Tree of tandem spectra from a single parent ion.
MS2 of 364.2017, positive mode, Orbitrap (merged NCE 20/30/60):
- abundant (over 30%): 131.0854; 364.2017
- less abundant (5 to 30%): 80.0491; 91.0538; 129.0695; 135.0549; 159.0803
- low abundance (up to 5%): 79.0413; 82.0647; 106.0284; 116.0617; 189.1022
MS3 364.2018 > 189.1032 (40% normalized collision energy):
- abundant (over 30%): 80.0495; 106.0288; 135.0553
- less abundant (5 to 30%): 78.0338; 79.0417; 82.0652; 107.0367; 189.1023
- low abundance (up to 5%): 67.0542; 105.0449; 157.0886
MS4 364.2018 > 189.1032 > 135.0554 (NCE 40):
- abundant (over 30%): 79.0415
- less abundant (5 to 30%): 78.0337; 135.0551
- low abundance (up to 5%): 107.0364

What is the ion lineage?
C22H26N3O2+ -(C11H13NO)-> C11H13N2O+ -(C4H6)-> C7H7N2O+
Adduct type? [M+H]+. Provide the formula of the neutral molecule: C22H25N3O2. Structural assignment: Cc1ccccc1C1(C(=O)NC2CCN(C(=O)c3ccncc3)CC2)CC1.
